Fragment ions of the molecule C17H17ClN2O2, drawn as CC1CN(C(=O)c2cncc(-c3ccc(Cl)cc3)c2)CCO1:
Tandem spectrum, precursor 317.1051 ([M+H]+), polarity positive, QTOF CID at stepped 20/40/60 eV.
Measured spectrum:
127.055 6
128.062 7
154.066 14
155.073 17
190.043 14
218.038 50
317.107 100
CCS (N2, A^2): 182.0
